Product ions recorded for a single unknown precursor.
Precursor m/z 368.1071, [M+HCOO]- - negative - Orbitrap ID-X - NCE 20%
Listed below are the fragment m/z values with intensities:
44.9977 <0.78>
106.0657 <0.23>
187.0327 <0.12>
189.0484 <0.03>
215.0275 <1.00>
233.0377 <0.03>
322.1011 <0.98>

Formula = C18H17N3OS
Smiles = Cc1cccc(NC(=O)NCc2cncc(-c3ccsc3)c2)c1
